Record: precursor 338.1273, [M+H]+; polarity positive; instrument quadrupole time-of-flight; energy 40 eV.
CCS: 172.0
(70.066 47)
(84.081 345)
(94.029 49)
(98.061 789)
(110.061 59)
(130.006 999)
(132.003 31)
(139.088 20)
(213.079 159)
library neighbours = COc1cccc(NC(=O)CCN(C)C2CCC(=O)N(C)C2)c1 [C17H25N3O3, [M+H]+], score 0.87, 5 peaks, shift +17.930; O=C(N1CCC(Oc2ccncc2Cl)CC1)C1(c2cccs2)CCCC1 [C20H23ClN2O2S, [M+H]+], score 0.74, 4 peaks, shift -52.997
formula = C16H20ClN3O3
precursor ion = C16H21ClN3O3+
fragments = 130.006 C5H5ClNO+, 98.061 C5H8NO+, 84.081 C5H10N+
diagnostic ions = 84.081 = tetrahydropyridinium (piperidine type)
smiles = O=C1CCCC(C(=O)N2CCC(Oc3cncc(Cl)c3)CC2)N1
